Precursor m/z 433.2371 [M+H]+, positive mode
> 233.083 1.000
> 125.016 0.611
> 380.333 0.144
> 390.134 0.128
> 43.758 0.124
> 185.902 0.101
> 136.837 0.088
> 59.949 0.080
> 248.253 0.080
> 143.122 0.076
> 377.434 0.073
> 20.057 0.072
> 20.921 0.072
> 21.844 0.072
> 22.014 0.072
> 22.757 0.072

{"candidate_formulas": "C23H33ClN4O2 (+1.4 ppm), C13H33FN8O5S (+4.5 ppm), C16H36N2O11 (-4.8 ppm), C18H39ClFN2O4P (-5.0 ppm); 111 CHNOPSFCl formulas within 10 ppm", "formula": "C23H33ClN4O2", "fragments": "233.083 C13H14ClN2+", "groups": "secondary amine; tertiary amine; benzene ring; morpholine; pyrazole; aryl chloride", "smiles": "Cc1nn(Cc2ccccc2Cl)c(C)c1CNCC(C1CCOC1)N1CCOCC1", "instrument": "Bruker timsTOF Pro 2", "collision_energy": "20/40/60 eV combined", "ccs": "270.6"}
